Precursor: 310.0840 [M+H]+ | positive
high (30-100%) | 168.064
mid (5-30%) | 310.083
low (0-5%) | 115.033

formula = C11H14F3N3O2S
fragments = 168.064 C6H9F3NO+
smiles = n1ccsc1CNC(=O)C1COCCN1CC(F)(F)F
instrument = Bruker timsTOF Pro 2
collision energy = 20 eV
ccs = 162.2
